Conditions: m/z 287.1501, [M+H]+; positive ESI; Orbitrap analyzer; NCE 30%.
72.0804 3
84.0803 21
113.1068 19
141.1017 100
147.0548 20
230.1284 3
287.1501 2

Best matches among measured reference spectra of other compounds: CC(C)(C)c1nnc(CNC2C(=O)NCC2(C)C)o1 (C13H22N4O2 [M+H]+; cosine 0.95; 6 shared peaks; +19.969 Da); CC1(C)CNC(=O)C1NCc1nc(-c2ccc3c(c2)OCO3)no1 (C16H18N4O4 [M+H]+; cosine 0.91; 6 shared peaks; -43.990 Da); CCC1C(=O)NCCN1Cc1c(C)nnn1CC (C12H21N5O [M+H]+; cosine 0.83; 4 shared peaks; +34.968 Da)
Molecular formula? C15H18N4O2
Peak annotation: 230.1284 C13H16N3O+; 147.0548 C8H7N2O+; 141.1017 C7H13N2O+; 113.1068 C6H13N2+; 84.0803 C5H10N+; 72.0804 C4H10N+
2D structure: CC1(C)CNC(=O)C1NCc1nnc(-c2ccccc2)o1
Compound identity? 4,4-dimethyl-3-{[(5-phenyl-1,3,4-oxadiazol-2-yl)methyl]amino}pyrrolidin-2-one
